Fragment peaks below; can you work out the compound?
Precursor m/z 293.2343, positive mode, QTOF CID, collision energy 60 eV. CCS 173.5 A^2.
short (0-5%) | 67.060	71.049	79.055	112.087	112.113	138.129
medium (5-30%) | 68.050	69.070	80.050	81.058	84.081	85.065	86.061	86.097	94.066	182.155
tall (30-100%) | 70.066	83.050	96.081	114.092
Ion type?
[M+H]+
Precursor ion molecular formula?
C16H29N4O+
Annotate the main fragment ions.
114.092 C6H12NO+; 96.081 C6H10N+; 85.065 C5H9O+; 83.050 C5H7O+; 70.066 C4H8N+
So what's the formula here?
C16H28N4O
Calculate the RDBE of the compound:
5
What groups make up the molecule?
tertiary amine
In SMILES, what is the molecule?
CCc1nnc(CN(CC2CCCO2)C2CCCC2)n1C
